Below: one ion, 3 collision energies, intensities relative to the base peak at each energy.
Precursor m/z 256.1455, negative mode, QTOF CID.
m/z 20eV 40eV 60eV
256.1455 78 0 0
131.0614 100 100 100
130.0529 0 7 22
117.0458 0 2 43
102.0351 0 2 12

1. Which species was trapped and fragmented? [M-H]-
2. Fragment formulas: 131.0614 C8H7N2-, 130.0529 C8H6N2-, 117.0458 C7H5N2-, 102.0351 C7H4N-
3. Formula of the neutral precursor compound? C15H19N3O
4. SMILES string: O=C(Cc1n[nH]c2ccccc12)NC1CCCCC1
